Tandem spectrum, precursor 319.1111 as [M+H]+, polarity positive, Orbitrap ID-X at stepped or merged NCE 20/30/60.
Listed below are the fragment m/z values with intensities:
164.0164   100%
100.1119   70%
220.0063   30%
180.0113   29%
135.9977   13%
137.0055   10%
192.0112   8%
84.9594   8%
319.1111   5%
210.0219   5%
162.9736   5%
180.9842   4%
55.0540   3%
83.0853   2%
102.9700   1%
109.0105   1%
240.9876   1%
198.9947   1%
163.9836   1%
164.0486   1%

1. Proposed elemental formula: C16H18N2O3S
2. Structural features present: amide; benzene ring; piperidine
3. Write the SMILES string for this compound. CC1CCCCN1C(=O)Cn1c(=O)sc2ccccc2c1=O
